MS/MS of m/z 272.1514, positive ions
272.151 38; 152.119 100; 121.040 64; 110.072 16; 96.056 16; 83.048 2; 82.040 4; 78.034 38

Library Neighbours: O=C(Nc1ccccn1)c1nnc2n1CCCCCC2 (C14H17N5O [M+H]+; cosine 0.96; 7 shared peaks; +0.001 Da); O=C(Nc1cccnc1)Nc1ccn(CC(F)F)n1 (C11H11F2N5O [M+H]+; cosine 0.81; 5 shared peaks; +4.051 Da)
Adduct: [M+H]+
Neutral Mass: 271.1433
Candidate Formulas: C14H17N5O (+3.0 ppm), C13H22ClN3O (-3.7 ppm), C14H25NS2 (+4.7 ppm), C9H23FN3O3P (-7.3 ppm), C11H21N5OS (-9.4 ppm); 14 CHNOPSFCl formulas within 10 ppm
Formula: C14H17N5O
Fragments: 152.119 C8H14N3+; 121.040 C6H5N2O+; 110.072 C5H8N3+; 96.056 C4H6N3+; 82.040 C3H4N3+; 78.034 C5H4N+
Smiles: CC1(C)CCc2nnc(C(=O)Nc3ccccn3)n2C1
Instrument: Bruker timsTOF Pro 2
Collision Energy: stepped 20/40/60 eV
Ccs: 162.5
